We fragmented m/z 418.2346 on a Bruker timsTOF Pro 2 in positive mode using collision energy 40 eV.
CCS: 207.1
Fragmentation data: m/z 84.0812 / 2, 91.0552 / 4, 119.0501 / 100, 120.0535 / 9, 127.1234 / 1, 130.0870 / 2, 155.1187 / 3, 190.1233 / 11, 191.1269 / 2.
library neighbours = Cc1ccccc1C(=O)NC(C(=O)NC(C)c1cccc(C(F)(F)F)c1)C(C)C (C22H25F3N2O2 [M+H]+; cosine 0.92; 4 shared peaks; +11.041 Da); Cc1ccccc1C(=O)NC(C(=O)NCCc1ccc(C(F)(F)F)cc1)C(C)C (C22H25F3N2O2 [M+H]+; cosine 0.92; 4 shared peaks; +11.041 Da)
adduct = [M+H]+
neutral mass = 417.2264
candidate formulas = C22H31N3O5 (+2.3 ppm), C14H34Cl2FN9 (-6.0 ppm), C16H36ClN3O7 (+7.5 ppm), C20H37ClN3O2P (-9.3 ppm), C24H33FNO2P (+9.7 ppm); 79 CHNOPSFCl formulas within 10 ppm
formula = C22H31N3O5
fragments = 190.1233 C12H16NO+, 119.0501 C8H7O+, 91.0552 C7H7+
smiles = Cc1ccc(C(=O)NC(C(=O)NC2CCN(C(C(=O)O)C(C)C)C2=O)C(C)C)cc1
